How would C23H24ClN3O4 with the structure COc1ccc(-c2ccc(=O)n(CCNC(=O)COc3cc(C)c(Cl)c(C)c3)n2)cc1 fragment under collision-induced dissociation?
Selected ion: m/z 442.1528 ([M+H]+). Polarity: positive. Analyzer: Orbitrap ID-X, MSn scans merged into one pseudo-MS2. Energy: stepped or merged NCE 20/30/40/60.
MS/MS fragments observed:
|mass|rel_int|
|---:|---:|
|44.050|10|
|85.052|89|
|105.070|9|
|169.042|26|
|203.082|51|
|229.097|92|
|240.079|100|
|442.152|28|
